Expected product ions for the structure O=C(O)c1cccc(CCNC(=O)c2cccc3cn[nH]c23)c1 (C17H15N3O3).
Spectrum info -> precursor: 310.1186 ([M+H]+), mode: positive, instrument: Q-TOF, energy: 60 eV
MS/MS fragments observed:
77.0398 | 4.1 (C6H5+); 90.0342 | 100.0; 91.0544 | 3.0 (C7H7+); 103.0547 | 6.9 (C8H7+); 117.0450 | 79.8 (C7H5N2+);
145.0400 | 38.8 (C8H5N2O+)
